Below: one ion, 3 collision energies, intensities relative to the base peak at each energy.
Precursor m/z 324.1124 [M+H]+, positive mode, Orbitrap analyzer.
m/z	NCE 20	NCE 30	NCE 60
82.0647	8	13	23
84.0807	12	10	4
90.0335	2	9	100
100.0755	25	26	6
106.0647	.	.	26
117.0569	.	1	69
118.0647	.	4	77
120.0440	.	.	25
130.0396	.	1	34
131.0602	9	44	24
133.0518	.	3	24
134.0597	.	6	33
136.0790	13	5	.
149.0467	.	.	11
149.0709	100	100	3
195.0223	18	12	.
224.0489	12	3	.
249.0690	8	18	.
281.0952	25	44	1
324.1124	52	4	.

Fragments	130.0396 C7H4N3+, 100.0755 C5H10NO+, 84.0807 C5H10N+, 82.0647 C5H8N+
Formula	C13H17N5O3S
Smiles	c1cc(-c2nnnn2C)cc(S(=O)(=O)N2CCC(CO)C2)c1
